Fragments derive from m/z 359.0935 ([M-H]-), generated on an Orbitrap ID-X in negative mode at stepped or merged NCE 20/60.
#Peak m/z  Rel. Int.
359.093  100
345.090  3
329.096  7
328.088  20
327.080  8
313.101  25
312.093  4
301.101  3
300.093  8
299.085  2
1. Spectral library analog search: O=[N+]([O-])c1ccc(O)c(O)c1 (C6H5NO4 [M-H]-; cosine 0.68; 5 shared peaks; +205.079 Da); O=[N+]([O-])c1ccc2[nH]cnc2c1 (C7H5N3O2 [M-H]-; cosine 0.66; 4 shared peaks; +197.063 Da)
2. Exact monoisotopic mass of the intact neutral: 360.1023
3. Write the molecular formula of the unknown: C20H13FN4O2
4. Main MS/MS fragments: 328.088 C20H11FN3O-; 327.080 C20H10FN3O-; 313.101 C20H12FN3-
5. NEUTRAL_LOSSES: NO2 (a nitro radical) to 313.101
6. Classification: Imidazoles
7. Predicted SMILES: O=[N+]([O-])c1ccc(-c2nc(-c3ccc(F)cc3)c(-c3ccncc3)[nH]2)cc1
